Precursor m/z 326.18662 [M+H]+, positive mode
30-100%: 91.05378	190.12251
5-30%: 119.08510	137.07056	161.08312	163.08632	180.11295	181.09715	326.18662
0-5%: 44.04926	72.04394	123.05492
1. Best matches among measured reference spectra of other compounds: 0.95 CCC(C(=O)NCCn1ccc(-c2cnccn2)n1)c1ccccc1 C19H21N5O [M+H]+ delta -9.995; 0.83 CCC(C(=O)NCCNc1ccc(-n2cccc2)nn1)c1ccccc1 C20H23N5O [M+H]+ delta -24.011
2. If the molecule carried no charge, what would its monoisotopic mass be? 325.1790
3. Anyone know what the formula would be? C19H23N3O2
4. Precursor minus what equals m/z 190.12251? C7H8N2O
5. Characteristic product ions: 91.05378 = benzyl/tropylium
6. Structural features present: amide; benzene ring; pyrimidine
7. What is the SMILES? CCC(C(=O)NCCn1cnc(C2CC2)cc1=O)c1ccccc1
8. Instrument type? Orbitrap ID-X
9. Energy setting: stepped or merged NCE 20/30/60
